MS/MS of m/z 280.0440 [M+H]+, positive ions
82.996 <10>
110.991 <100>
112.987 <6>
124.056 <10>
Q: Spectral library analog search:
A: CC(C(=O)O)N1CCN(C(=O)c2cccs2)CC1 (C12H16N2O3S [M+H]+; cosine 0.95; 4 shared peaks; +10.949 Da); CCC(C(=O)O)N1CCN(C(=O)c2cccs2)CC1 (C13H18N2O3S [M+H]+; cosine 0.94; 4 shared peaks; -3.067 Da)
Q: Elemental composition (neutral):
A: C13H10FNO3S
Q: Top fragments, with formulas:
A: 124.056 C7H7FN+; 82.996 C4H3S+
Q: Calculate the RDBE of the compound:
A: 9
Q: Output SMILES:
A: c1(F)ccccc1C(NC(=O)c1ccsc1)C(=O)O
Q: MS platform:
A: Bruker timsTOF Pro 2
Q: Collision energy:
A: 40 eV
Q: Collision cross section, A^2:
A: 156.0
